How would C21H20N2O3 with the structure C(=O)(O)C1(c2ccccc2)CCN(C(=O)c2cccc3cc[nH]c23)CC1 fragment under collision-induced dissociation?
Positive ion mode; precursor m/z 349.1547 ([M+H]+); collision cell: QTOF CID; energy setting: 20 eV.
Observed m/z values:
- 144.045 , 100 <C9H6NO+>
- 160.113 , 24 <C11H14N+>
- 188.108 , 9 <C12H14NO+>
- 303.150 , 5 <C20H19N2O+>
- 349.155 , 26 <C21H21N2O3+>
Ion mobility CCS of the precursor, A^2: 182.6
